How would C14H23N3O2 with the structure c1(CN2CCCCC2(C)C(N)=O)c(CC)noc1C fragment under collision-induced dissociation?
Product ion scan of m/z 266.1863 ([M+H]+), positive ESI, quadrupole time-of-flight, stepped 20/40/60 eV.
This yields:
mz           Rel. Int.
=========================
266.1859     16
143.1185     100
141.1027     4
124.0763     57
98.0972      39
96.0450      93
